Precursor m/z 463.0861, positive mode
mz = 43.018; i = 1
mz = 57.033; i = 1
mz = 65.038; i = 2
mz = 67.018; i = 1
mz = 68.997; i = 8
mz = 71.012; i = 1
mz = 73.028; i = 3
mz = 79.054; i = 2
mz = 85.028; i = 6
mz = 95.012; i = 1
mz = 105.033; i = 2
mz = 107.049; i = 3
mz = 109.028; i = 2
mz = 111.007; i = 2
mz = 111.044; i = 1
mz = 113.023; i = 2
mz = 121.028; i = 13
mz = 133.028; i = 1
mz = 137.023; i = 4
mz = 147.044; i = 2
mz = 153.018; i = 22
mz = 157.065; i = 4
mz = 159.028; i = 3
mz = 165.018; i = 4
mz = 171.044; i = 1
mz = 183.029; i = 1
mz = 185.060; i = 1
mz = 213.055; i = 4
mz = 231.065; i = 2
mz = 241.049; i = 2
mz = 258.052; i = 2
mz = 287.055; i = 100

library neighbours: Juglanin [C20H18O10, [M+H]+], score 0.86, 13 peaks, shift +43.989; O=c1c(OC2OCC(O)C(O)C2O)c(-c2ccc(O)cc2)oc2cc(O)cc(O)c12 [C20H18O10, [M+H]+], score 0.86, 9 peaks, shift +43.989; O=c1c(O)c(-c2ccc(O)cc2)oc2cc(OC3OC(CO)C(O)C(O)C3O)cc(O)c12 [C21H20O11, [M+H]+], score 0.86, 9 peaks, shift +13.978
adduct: [M+H]+
formula: C21H18O12
fragments: 287.055 C15H11O6+; 153.018 C7H5O4+; 68.997 C3HO2+
neutral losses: C6H8O6 (an anhydro-hexuronic acid) to 287.055
class: Phenylpropanoids and polyketides / Flavonoids
np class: Shikimates and Phenylpropanoids > Flavonoids
smiles: O=C(O)C1OC(Oc2c(-c3ccc(O)cc3)oc3cc(O)cc(O)c3c2=O)C(O)C(O)C1O
name: Kaempferol 3-O-glucuronide
reported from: Centella asiatica, Phaseolus vulgaris, Foeniculum vulgare, Centella erecta, among others
instrument: Orbitrap ID-X, MSn scans merged into one pseudo-MS2
collision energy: merged NCE 15/20/40/60
